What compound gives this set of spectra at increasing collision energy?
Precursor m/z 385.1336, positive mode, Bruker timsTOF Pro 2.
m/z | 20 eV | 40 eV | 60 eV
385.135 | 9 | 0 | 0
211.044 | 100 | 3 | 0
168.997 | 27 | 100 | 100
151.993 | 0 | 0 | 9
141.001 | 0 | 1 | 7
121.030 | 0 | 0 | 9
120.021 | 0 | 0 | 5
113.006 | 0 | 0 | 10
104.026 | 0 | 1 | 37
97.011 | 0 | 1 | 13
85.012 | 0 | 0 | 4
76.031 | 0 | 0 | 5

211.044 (C10H11O3S+) dominates at low energy and 168.997 (C7H5O3S+) at high energy.
ADDUCT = [M+H]+
FRAGMENTS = 211.044 C10H11O3S+; 168.997 C7H5O3S+; 113.006 C5H5OS+; 97.011 C5H5S+
FORMULA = C19H20N4O3S
NAME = N-[3-(1-methyl-1H-1,2,4-triazol-3-yl)phenyl]-2-(propane-1-sulfonyl)benzamide
SMILES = CCCS(=O)(=O)c1ccccc1C(=O)Nc1cccc(-c2ncn(C)n2)c1
